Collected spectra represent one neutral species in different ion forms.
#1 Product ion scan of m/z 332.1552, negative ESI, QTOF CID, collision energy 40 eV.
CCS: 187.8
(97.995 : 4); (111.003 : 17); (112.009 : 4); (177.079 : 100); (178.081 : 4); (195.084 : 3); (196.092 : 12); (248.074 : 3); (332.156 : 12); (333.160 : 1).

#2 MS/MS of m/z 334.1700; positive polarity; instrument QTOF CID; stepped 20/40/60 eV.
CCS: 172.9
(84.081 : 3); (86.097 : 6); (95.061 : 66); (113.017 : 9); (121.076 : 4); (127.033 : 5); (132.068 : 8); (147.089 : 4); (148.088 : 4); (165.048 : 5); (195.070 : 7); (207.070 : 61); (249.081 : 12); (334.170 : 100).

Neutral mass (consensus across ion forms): 333.1625 from 332.1552 as [M-H]-; 333.1627 from 334.1700 as [M+H]+
Composition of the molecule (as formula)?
C16H23N5OS
Give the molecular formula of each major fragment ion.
from the [M+H]+ precursor, 249.081 C11H13N4OS+, 207.070 C9H11N4S+, 195.070 C8H11N4S+, 113.017 C4H5N2S+, 95.061 C5H7N2+
Annotated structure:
Cn1cc(CCC(=O)Nc2nc(CN3CCCCC3)cs2)cn1
